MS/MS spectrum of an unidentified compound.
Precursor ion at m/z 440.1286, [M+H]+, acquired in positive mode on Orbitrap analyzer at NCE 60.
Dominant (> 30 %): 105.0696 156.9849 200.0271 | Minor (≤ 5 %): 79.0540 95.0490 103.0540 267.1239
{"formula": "C22H19ClFN5O2", "smiles": "Cc1cccc(Cn2cnc3c(cnn3CCNC(=O)c3c(F)cccc3Cl)c2=O)c1"}
